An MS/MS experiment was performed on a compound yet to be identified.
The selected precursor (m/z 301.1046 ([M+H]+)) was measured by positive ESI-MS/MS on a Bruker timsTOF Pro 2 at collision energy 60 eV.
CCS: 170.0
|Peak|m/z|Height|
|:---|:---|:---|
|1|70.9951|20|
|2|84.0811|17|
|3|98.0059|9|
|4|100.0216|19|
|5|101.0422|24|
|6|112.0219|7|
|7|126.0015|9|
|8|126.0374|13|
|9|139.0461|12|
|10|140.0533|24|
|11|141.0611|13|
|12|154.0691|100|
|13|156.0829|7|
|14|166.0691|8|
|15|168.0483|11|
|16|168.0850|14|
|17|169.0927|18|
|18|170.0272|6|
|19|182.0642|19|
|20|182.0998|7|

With [M+H]+ as the ion type, we get M = 301.1046 - 1.0073 = 300.0973.
Exam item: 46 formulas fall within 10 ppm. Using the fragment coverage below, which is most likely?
C11H14F2N6S +1.5 ppm, 100%
C8H15F3N6OS -2.3 ppm, 98%
C13H20N2O2S2 +2.3 ppm, 100%
C10H19ClF2N4S -4.6 ppm, 96%
C11H14F2N6S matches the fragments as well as C13H20N2O2S2; still, the formula is C13H20N2O2S2 (+2.3 ppm, RDBE 5).
Fragment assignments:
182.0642 C9H12NOS+, loss of C4H9NOS
154.0691 C8H12NS+, loss of C5H9NO2S
140.0533 C7H10NS+, loss of C6H11NO2S
100.0216 C4H6NS+, loss of C9H15NO2S
70.9951 C3H3S+, loss of C10H18N2O2S
Answer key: 4-(2-tert-butyl-4-methyl-1,3-thiazole-5-carbonyl)-1lambda4-thiomorpholin-1-one (C13H20N2O2S2); SMILES Cc1nc(C(C)(C)C)sc1C(=O)N1CCS(=O)CC1
